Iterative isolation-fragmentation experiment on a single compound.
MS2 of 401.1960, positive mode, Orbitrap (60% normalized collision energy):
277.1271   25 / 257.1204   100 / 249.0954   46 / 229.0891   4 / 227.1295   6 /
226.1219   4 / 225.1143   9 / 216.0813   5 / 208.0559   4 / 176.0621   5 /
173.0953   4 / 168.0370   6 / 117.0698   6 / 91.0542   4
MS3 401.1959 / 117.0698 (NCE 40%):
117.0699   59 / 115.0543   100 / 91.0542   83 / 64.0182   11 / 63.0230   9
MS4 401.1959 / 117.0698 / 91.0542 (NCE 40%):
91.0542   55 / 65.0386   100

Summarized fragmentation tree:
C22H24F3N4+, minus C13H15F3N4 gives C9H9+, minus C2H2 gives C7H7+
adduct	[M+H]+
formula	C22H23F3N4
smiles	FC(F)(F)c1c(N2CCC(c3ccccc3)CC2)ccn2c(CC3CC3)nnc12
